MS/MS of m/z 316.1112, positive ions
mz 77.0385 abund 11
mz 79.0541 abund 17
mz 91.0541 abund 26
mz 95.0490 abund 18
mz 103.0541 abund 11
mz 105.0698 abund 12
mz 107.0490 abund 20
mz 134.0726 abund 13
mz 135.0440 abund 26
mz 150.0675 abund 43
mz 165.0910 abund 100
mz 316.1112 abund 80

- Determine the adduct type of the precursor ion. [M+H]+
- What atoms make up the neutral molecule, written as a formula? C16H17N3O2S
- Proposed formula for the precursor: C16H18N3O2S+
- Is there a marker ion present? 107.0490 = hydroxybenzyl, 91.0541 = benzyl/tropylium, 77.0385 = phenyl
- SMILES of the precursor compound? COc1ccc(CCNc2ncnc3sccc23)cc1OC
- Instrument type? Orbitrap ID-X, MSn scans merged into one pseudo-MS2
- Collision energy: merged NCE 20/40/45/60
